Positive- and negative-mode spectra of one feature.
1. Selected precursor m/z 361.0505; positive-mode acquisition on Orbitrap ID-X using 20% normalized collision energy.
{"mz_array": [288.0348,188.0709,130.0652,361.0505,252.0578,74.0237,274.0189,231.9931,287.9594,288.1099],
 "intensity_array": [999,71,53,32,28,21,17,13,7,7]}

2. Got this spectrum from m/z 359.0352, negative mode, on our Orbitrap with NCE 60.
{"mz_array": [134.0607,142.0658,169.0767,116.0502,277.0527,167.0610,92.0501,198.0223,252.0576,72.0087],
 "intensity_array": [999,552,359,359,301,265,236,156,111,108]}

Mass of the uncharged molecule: 360.0432 from 361.0505 as [M+H]+, 360.0425 from 359.0352 as [M-H]-.
Molecular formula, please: C18H14Cl2N2O2. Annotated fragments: from the [M+H]+ precursor, 288.0348 C16H12Cl2N+; 188.0709 C11H10NO2+; 130.0652 C9H8N+. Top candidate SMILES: O=C(O)C1Cc2c([nH]c3ccccc23)C(c2ccc(Cl)cc2Cl)N1. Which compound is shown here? GNF-Pf-4188.
